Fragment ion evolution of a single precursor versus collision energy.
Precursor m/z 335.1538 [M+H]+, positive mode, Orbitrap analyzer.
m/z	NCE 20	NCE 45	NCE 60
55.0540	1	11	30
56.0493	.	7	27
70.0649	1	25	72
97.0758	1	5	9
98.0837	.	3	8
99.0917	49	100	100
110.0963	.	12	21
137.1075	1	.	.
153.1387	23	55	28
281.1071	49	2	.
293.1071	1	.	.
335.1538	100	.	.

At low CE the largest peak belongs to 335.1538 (C16H23N4O2S+); by high CE, 99.0917 (C5H11N2+) is largest.
Dominant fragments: 281.1071 C12H17N4O2S+; 153.1387 C9H17N2+; 110.0963 C7H12N+; 99.0917 C5H11N2+; 70.0649 C4H8N+; 56.0493 C3H6N+; 55.0540 C4H7+
Formula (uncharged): C16H22N4O2S
Inferred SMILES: N1(CC2=NS(=O)(=O)c3ccccc3N2)CCN(CC2CC2)CC1
